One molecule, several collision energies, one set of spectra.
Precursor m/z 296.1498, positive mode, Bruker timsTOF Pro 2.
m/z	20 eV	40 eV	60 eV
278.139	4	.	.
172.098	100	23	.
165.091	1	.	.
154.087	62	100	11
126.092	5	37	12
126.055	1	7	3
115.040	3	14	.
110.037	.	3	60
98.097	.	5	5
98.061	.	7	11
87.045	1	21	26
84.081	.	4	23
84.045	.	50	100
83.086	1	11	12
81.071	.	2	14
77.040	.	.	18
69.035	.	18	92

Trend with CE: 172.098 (C8H14NO3+) dominant early, 84.045 (C4H6NO+) dominant late.
adduct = [M+H]+
formula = C15H21NO5
smiles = COc1ccccc1OC(C)CNC(=O)C(C)CC(=O)O
